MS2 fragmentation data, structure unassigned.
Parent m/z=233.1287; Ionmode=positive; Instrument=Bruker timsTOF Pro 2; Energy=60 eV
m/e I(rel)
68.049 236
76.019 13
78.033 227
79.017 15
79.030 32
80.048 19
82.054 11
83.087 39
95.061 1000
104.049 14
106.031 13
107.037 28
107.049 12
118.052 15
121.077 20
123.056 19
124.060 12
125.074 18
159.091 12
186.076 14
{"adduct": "[M+H-CH3OH]+", "formula": "C14H20N2O3", "smiles": "COC(=O)c1[nH]c(C)cc1NC(=O)CC1CCCC1"}
